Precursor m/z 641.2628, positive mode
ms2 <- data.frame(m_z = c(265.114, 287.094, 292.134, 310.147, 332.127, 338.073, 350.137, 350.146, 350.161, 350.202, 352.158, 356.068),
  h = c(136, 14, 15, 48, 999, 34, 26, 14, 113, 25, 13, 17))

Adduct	[2M+Na]+
Formula	C19H19NO3
Smiles	O=C(Nc1cccc(-c2ccc3c(c2)CCO3)c1)C1CCOC1
Name	N-[3-(2,3-dihydro-1-benzofuran-5-yl)phenyl]oxolane-3-carboxamide
Instrument	Bruker timsTOF Pro 2
Collision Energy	20 eV
Ccs	243.5
